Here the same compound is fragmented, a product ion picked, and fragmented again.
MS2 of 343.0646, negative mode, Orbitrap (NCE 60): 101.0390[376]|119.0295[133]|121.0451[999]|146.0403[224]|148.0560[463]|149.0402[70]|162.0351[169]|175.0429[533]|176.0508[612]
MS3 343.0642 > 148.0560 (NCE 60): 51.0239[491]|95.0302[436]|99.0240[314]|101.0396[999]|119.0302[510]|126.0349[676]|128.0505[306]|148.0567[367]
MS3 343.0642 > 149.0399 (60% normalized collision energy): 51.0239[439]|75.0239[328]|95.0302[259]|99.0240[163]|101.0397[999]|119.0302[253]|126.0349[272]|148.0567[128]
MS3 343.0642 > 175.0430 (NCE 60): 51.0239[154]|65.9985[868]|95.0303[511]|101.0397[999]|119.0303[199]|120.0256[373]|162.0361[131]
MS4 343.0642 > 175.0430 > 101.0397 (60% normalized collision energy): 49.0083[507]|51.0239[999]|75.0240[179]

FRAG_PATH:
C18H13ClFN2O2- -(C9H6ClNO2)-> C9H7FN-
ADDUCT	[M-H]-
FORMULA	C18H14ClFN2O2
SMILES	Cc1c(Cl)cccc1NC(=O)Cc1cc(-c2ccc(F)cc2)on1
